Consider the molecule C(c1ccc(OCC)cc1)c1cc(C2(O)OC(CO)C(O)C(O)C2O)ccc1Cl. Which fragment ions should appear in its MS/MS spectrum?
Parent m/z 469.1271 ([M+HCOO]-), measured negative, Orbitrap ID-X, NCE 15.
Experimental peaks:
over 30% at m/z 303.0775 [C17H16ClO3-].
5 to 30% at m/z 119.0346 [C4H7O4-] 315.0774 [C18H16ClO3-] 333.0877 [C18H18ClO4-].
up to 5% at m/z 89.0240 [C3H5O3-] 101.0240 [C4H5O3-] 357.0876 [C20H18ClO4-].
